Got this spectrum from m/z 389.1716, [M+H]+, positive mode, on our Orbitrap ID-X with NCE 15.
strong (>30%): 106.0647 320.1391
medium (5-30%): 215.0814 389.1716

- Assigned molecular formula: C21H20N6O2
- Structure, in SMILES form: n1c(CCCC(=O)Nc2ccc(Cn3cncn3)cc2)[nH]c2ccccc2c1=O
